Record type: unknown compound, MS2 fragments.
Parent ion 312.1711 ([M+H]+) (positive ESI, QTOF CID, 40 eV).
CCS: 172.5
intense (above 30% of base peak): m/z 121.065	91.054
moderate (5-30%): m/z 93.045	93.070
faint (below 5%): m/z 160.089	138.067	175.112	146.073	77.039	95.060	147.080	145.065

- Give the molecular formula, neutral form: C18H21N3O2
- Identify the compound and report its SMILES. COc1ccccc1C1(CNC(=O)c2cnc(C)cn2)CCC1
